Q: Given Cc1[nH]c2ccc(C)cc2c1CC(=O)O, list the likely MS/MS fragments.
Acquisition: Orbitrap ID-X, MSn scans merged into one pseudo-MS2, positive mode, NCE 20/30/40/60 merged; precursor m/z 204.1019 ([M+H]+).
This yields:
strong (>30%): 158.096 [C11H12N+]
medium (5-30%): 91.054 115.054 [C9H7+] 142.065 [C10H8N+] 143.073 [C10H9N+] 156.081 [C11H10N+] 157.089 [C11H11N+] 204.102 [C12H14NO2+]
